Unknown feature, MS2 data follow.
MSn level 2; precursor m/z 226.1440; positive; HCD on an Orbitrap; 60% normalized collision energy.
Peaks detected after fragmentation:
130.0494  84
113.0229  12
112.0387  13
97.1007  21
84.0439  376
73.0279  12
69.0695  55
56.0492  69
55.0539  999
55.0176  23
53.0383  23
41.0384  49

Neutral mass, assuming [M+H]+: 226.1440 - 1.0073 = 225.1367 Da.
Even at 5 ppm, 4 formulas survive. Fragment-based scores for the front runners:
C12H19NO3 +1.0 ppm, 100%
C10H21F2NS +2.0 ppm, 74%
C9H20FNO4 -4.1 ppm, 0%
C7H20ClN5O +4.8 ppm, 1%
m/z 84.0439 is explained by C12H19NO3 as C4H6NO+; no subformula of C10H21F2NS matches it.
best_formula=C12H19NO3 ppm_error=+1.0 rdbe=4
What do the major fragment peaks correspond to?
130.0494 C5H8NO3+, loss of C7H12
84.0439 C4H6NO+, loss of C8H14O2
69.0695 C5H9+, loss of C7H11NO3
56.0492 C3H6N+, loss of C9H14O3
55.0539 C4H7+, loss of C8H13NO3
Likely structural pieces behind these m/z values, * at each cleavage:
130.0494 *N1CC(C(=O)O)CC1=O
84.0439 *C1CC(=O)N(*)C1
Candidate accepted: C1CC(N2CC(C(=O)O)CC2=O)CCC1C, C12H19NO3.
